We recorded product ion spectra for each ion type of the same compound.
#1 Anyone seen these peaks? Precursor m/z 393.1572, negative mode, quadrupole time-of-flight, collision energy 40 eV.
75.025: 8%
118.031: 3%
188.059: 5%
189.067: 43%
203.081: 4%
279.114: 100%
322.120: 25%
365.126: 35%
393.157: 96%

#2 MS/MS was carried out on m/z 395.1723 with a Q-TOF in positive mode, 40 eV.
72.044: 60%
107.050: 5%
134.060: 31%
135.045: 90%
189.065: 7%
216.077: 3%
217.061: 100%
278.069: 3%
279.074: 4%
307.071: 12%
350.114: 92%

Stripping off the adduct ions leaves 394.1645 from 393.1572 as [M-H]-, 394.1650 from 395.1723 as [M+H]+.
Question: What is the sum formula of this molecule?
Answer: C21H22N4O4
Question: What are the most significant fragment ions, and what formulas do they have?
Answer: from the [M+H]+ precursor, 350.114 C19H16N3O4+; 307.071 C17H11N2O4+; 217.061 C11H9N2O3+; 134.060 C8H8NO+; 72.044 C3H6NO+
Question: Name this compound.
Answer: N-[4-(dimethylcarbamoyl)-3-methylphenyl]-3-ethyl-2,4-dioxo-1,2,3,4-tetrahydroquinazoline-7-carboxamide
Question: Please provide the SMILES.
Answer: CCn1c(=O)[nH]c2cc(C(=O)Nc3ccc(C(=O)N(C)C)c(C)c3)ccc2c1=O
